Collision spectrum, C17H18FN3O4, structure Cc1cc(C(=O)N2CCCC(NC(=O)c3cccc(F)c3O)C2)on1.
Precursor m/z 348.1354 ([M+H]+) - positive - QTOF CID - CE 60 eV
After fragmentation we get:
abundant (30-100%): 82.029 83.029 110.024 111.024 139.019 | less abundant (5-30%): 84.081 193.097
CCS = 179.1
